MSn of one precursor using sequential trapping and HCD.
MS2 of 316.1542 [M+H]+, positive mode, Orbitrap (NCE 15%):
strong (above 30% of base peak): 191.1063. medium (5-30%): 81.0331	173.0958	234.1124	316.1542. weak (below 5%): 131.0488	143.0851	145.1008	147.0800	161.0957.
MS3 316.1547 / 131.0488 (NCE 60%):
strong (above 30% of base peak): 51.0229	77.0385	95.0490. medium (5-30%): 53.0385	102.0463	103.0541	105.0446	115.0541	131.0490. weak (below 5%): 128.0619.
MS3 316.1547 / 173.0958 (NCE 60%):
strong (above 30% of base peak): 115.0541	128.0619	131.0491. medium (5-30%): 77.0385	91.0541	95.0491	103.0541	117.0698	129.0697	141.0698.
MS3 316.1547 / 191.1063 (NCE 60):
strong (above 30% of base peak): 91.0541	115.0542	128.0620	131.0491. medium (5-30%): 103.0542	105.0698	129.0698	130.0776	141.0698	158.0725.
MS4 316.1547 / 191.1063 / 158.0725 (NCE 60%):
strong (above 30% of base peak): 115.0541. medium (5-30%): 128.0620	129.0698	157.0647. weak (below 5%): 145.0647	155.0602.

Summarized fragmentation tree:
C18H22NO4+, minus C9H15NO3 gives C9H7O+
C18H22NO4+, minus C6H9NO3 gives C12H13O+
C18H22NO4+, minus C6H7NO2 gives C12H15O2+, minus CH5O gives C11H10O+
Which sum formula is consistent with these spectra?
C18H21NO4
Candidate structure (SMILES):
COc1ccccc1C1(C(=O)NCc2ccco2)CCOCC1
